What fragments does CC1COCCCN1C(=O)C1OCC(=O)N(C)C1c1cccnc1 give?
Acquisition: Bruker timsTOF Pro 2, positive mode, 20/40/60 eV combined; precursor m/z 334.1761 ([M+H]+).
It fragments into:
over 30%: 334.177. 5 to 30%: 84.045, 92.050, 119.061, 121.077, 133.077, 135.092, 142.087, 161.072, 191.083, 219.077. up to 5%: 104.050, 106.066, 116.108, 120.045, 148.040.
